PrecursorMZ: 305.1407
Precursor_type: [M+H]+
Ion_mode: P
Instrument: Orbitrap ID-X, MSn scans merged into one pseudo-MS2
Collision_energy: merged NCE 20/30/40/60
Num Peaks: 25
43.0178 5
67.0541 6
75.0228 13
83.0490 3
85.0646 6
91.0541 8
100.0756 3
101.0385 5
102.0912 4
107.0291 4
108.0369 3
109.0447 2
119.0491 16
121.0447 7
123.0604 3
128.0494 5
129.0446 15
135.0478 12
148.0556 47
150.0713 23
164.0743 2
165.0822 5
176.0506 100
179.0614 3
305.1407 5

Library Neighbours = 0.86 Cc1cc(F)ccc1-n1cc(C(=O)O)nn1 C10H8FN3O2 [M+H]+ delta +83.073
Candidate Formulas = C15H17FN4O2 (-0.4 ppm), C18H16N4O (+3.3 ppm), C12H18F2N4O3 (-4.2 ppm), C18H24S2 (+4.9 ppm); 19 CHNOPSFCl formulas within 5 ppm
Formula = C15H17FN4O2
Fragments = 107.0291 C7H4F+, 102.0912 C5H12NO+, 100.0756 C5H10NO+, 91.0541 C7H7+, 85.0646 C5H9O+, 75.0228 C6H3+, 67.0541 C5H7+, 43.0178 C2H3O+
Rdbe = 9
Smiles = Cc1cc(F)ccc1-n1cc(C(=O)NCC2CCCO2)nn1
